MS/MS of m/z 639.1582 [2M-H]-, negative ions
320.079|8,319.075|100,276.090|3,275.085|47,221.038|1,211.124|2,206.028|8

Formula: C15H16N2O4S
Precursor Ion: C30H31N4O8S2-
Instrument: Bruker timsTOF Pro 2
Collision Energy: stepped 20/40/60 eV
Ccs: 227.4
